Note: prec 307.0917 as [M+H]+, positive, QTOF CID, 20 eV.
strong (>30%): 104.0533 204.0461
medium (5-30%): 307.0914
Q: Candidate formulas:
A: C10H18F4N2S2 (-1.1 ppm), C15H15FN2O2S (+1.9 ppm), C11H21ClF2O3S (-7.8 ppm), C9H20ClFN2O4S (+9.1 ppm); 62 CHNOPSFCl formulas within 10 ppm
Q: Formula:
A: C15H15FN2O2S
Q: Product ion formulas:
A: 204.0461 C11H7FNO2+; 104.0533 C4H10NS+
Q: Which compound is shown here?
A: 6-fluoro-8-methyl-3-(thiomorpholine-4-carbonyl)-1,4-dihydroquinolin-4-one
Q: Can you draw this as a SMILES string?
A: c12[nH]cc(C(=O)N3CCSCC3)c(=O)c1cc(F)cc2C
